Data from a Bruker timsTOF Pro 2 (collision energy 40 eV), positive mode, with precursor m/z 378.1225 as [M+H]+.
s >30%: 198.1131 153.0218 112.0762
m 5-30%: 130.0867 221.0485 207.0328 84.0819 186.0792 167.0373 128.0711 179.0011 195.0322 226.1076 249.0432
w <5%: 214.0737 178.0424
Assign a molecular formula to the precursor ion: C18H21ClN3O4+
Can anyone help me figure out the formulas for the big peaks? 198.1131 C10H16NO3+; 153.0218 C7H6ClN2+; 112.0762 C6H10NO+
What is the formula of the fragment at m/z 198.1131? C10H16NO3+
Elemental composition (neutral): C18H20ClN3O4
What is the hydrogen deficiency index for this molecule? 10
Detected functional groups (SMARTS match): carboxylic acid, amide, benzene ring, piperidine, aryl chloride
Structure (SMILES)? O=C(O)C1CCCN(C(=O)CCCc2nc(-c3ccc(Cl)cc3)no2)C1
